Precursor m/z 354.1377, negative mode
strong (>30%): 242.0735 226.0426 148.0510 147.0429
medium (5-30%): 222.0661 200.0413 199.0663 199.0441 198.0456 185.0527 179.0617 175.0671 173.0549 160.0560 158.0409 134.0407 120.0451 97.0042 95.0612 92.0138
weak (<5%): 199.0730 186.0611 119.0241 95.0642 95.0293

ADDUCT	[M-H]-
FORMULA	C18H18FN5O2
SMILES	Cc1nn(-c2ccc(F)cc2)c(C)c1C(=O)NCc1nc(C2CC2)no1
INSTRUMENT	Bruker timsTOF Pro 2
COLLISION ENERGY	60 eV
CCS	195.0
